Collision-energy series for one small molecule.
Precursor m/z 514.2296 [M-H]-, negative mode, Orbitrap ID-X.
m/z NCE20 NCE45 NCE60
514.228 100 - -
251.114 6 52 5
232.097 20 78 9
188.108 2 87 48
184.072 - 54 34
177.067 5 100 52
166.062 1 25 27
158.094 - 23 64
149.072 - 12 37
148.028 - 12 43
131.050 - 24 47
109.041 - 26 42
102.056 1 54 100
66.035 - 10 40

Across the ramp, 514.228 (C25H32N5O7-) is the base peak at the low end and 102.056 (C4H8NO2-) at the high end.
{"fragments": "232.097 C13H14NO3-; 188.108 C12H14NO-; 184.072 C7H10N3O3-; 177.067 C9H9N2O2-; 166.062 C7H8N3O2-; 158.094 C6H12N3O2-; 149.072 C8H9N2O-; 148.028 C7H4N2O2-", "formula": "C25H33N5O7", "class": "Peptidomimetics / Hybrid peptides", "smiles": "C(CC)(NC(=O)CC(NC(=O)C(CO)NC(=O)C(CC)NC(=O)c1ccc[nH]1)c1ccccc1)C(=O)O", "name": "Asterinin D", "reported_from": "Aster tataricus"}
